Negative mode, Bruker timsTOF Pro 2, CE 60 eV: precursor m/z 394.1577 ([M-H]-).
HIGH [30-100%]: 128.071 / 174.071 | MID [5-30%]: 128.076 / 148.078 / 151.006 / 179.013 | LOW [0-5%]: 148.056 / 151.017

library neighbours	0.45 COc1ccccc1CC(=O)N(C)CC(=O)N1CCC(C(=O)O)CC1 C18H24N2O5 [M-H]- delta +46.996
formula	C22H22FN3O3
smiles	Cc1cnn(-c2ccc(C(C)NC(=O)CCc3ccc(C(=O)O)cc3)cc2F)c1
